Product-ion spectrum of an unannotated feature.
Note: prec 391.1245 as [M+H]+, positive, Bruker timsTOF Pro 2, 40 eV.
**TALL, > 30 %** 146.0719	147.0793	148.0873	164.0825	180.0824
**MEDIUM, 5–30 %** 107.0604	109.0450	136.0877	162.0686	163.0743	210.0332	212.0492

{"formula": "C18H19FN4O3S", "smiles": "Cc1nn(C)c2ncc(S(=O)(=O)N3CCOCC3c3cccc(F)c3)cc12"}
